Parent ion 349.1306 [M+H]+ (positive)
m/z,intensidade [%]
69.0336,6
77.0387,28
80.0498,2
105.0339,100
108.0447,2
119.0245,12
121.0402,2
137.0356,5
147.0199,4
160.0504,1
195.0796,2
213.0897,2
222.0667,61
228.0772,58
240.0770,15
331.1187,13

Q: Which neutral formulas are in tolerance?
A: C12H21F4N2O3P (+2.1 ppm), C9H23ClFN6O3P (-2.5 ppm), C19H16N4O3 (+3.1 ppm), C17H18F2N4S (+3.7 ppm), C14H22FN2O5P (-4.9 ppm); 88 CHNOPSFCl formulas within 10 ppm
Q: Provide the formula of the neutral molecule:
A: C19H16N4O3
Q: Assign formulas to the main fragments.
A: 240.0770 C13H10N3O2+; 228.0772 C12H10N3O2+; 222.0667 C13H8N3O+; 105.0339 C7H5O+; 77.0387 C6H5+
Q: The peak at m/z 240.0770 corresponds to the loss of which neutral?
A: C6H7NO
Q: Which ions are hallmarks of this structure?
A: 105.0339 = benzoyl, 77.0387 = phenyl
Q: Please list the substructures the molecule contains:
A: amide; benzene ring; pyridine
Q: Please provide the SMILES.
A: O=C(Nc1ccc(NC(=O)c2cc(C3CC3)on2)cn1)c1ccccc1
Q: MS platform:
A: Bruker timsTOF Pro 2
Q: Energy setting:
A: 40 eV
Q: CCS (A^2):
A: 192.1
